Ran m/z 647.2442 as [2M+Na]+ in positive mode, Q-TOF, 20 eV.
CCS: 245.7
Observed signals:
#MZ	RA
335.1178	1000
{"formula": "C18H17FN2O2"}
